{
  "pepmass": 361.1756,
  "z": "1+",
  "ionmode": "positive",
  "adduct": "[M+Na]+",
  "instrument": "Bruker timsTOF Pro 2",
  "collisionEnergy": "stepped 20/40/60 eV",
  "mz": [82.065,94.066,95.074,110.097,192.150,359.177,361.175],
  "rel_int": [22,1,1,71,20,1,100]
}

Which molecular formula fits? C18H22N6O
Canonical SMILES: Cc1cnn(CC2CCCCN2Cc2nc(-c3ccccn3)no2)c1
Assigned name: 2-[5-({2-[(4-methyl-1H-pyrazol-1-yl)methyl]piperidin-1-yl}methyl)-1,2,4-oxadiazol-3-yl]pyridine
